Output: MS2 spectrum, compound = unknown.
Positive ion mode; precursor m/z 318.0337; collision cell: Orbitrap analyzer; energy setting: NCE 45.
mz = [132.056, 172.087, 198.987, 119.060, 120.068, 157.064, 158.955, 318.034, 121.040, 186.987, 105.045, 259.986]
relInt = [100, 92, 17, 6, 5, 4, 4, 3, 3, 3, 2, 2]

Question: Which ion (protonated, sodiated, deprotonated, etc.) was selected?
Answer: [M+H]+
Question: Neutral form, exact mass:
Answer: 317.0276
Question: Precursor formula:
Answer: C13H13BrN5+
Question: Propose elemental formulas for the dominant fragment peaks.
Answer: 198.987 C7H8BrN2+; 186.987 C6H8BrN2+; 172.087 C10H10N3+; 158.955 C4H4BrN2+; 157.064 C9H7N3+; 132.056 C7H6N3+; 120.068 C7H8N2+; 119.060 C7H7N2+
Question: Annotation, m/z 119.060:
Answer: C7H7N2+
Question: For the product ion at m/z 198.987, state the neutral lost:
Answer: C6H5N3
Question: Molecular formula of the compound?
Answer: C13H12BrN5
Question: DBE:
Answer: 10
Question: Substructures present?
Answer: aniline nitrogen, nitrile, pyridine, pyrazole, aryl bromide
Question: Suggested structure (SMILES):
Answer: N#Cc1ccc(N2CC(Cn3cc(Br)cn3)C2)nc1
